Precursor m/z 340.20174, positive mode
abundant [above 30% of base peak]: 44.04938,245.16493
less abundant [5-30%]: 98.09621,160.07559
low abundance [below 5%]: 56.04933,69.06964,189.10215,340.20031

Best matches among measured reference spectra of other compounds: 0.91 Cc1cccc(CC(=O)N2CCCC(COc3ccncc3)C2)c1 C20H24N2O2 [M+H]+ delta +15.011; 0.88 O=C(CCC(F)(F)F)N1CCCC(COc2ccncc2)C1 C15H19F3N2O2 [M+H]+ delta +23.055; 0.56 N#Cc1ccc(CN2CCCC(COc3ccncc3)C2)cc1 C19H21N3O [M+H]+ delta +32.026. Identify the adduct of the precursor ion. [M+H]+. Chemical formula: C20H25N3O2. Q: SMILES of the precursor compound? c1cc(OCC2CCCN(C(=O)Nc3cc(C)cc(C)c3)C2)ccn1. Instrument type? Orbitrap ID-X. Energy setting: stepped or merged NCE 15/20/60.
